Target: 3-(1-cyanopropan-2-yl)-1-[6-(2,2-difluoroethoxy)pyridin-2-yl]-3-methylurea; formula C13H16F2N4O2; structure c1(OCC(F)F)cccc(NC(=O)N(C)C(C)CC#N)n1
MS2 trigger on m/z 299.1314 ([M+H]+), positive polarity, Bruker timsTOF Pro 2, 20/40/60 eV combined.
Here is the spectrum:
above 30% of base peak at m/z 201.0475 [C8H7F2N2O2+], 299.1316 [C13H17F2N4O2+].
5-30% at m/z 91.0297, 94.0292 [C5H4NO+], 99.0923 [C5H11N2+], 108.0325, 119.0248, 136.0272 [C6H4N2O2+], 137.0351 [C6H5N2O2+], 158.0420 [C7H6F2NO+], 181.0413 [C8H6FN2O2+].
below 5% at m/z 68.0497 [C4H6N+], 93.0215, 232.0899 [C9H12F2N3O2+].
Collision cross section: 168.4
